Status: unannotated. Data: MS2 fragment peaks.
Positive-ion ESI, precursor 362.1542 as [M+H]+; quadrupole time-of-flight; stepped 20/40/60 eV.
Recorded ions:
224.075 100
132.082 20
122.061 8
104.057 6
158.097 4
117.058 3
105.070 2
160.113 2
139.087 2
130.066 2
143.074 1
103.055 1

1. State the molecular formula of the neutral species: C18H23N3O3S
2. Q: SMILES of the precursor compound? Cc1c(C(=O)NC(C)c2ccc(N3CCCS3(=O)=O)cc2)ccn1C
3. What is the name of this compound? N-{1-[4-(1,1-dioxo-1lambda6,2-thiazolidin-2-yl)phenyl]ethyl}-1,2-dimethyl-1H-pyrrole-3-carboxamide
